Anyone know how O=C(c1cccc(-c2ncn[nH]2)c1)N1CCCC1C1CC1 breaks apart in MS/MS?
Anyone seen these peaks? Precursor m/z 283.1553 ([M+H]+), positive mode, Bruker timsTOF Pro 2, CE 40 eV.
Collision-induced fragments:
144.0564 100
172.0513 78
117.0457 12
90.0342 4
95.0862 4
146.0721 3
